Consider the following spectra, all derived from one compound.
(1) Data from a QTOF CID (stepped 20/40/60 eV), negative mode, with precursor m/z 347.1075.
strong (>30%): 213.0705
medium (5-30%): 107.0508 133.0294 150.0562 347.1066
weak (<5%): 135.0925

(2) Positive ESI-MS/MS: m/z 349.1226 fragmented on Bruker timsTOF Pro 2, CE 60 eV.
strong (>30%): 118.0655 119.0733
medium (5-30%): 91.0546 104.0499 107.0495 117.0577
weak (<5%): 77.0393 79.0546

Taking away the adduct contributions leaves 348.1148 from 347.1075 as [M-H]-, 348.1153 from 349.1226 as [M+H]+.
What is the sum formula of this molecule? C17H20N2O4S. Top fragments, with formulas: from the [M+H]+ precursor, 119.0733 C8H9N+, 118.0655 C8H8N+, 107.0495 C7H7O+, 104.0499 C7H6N+, 91.0546 C7H7+. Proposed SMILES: CC(NC(=O)Cc1ccccc1O)c1ccccc1NS(C)(=O)=O. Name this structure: 2-(2-hydroxyphenyl)-N-[1-(2-methanesulfonamidophenyl)ethyl]acetamide.
